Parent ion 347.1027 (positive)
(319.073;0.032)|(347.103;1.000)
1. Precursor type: [M+H]+
2. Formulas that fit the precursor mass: C18H16F2N2OS (+0.8 ppm), C15H17F3N2O2S (-2.5 ppm), C14H15N6O3P (+3.2 ppm), C15H14F4N2O3 (+4.0 ppm); 49 CHNOPSFCl formulas within 5 ppm
3. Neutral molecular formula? C15H17F3N2O2S
4. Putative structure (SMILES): CCOC(=O)c1sc2nc(C(C)(C)C)cc(C(F)(F)F)c2c1N
5. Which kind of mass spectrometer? Orbitrap ID-X
6. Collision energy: NCE 20%
